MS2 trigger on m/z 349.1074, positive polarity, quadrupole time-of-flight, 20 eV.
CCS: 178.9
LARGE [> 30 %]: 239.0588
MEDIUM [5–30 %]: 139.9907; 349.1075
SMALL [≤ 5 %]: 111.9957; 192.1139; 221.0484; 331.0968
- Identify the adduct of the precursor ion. [M+H]+
- What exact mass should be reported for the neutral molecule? 348.0989
- Formula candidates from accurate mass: C15H22Cl2N2O3 (-1.8 ppm), C16H17ClN4O3 (+3.5 ppm), C15H18F2O7 (-5.6 ppm), C9H14ClFN10O2 (+7.9 ppm), C9H13F5N6O3 (+9.2 ppm); 108 CHNOPSFCl formulas within 10 ppm
- Formula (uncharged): C16H17ClN4O3
- Assign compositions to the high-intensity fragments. 331.0968 C16H16ClN4O2+, 239.0588 C11H12ClN2O2+, 139.9907 C6H3ClNO+
- Compound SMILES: CC1OCCN(C(=O)c2ccc(Cl)cn2)C1c1nc(C2CC2)no1
